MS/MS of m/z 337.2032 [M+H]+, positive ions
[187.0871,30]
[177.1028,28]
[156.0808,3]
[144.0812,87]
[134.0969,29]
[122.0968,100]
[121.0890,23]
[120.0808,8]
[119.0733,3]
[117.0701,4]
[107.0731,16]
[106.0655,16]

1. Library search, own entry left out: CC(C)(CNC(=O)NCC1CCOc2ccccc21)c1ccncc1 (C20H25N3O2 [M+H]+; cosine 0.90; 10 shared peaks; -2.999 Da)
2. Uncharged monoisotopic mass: 336.1950
3. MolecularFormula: C20H24N4O
4. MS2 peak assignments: 187.0871 C11H11N2O+; 177.1028 C10H13N2O+; 144.0812 C10H10N+; 134.0969 C9H12N+; 122.0968 C8H12N+; 121.0890 C8H11N+; 107.0731 C7H9N+; 106.0655 C7H8N+
5. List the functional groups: urea; benzene ring; pyridine; indole
6. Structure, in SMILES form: CC(C)(CNC(=O)NCCc1cccc2[nH]ccc12)c1ccncc1
7. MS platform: Bruker timsTOF Pro 2
8. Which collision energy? 40 eV
9. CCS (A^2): 173.4
